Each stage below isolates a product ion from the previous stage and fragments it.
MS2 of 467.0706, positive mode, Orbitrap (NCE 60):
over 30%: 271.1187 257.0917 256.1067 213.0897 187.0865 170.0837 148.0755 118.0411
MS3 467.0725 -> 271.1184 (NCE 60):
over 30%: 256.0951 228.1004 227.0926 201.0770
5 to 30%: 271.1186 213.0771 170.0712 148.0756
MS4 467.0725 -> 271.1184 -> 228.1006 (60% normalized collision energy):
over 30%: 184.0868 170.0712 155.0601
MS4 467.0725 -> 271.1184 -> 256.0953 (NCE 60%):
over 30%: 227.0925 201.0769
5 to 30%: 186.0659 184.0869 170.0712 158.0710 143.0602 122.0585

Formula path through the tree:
C22H20BrN4O3+ -(C8H5BrO)-> C14H15N4O2+ -(C2H3O)-> C12H12N4O+
C22H20BrN4O3+ -(C8H5BrO)-> C14H15N4O2+ -(CH3)-> C13H12N4O2+
Which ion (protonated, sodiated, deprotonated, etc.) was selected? [M+H]+
State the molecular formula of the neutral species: C22H19BrN4O3
Structure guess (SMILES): COc1cccc(-n2nc3c(=O)n(CC(=O)c4ccc(Br)cc4)nc(C)c3c2C)c1
